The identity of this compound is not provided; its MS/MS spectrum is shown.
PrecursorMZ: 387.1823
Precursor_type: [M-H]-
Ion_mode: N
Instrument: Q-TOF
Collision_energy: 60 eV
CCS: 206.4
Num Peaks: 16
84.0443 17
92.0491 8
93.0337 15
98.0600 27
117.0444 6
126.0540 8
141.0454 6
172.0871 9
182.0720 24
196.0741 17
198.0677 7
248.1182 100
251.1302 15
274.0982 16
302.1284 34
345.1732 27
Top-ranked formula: C23H24N4O2
2D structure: CC(=O)N1CCC(C(=O)Nc2cc(-c3ccc(C)cc3)nn2-c2ccccc2)C1
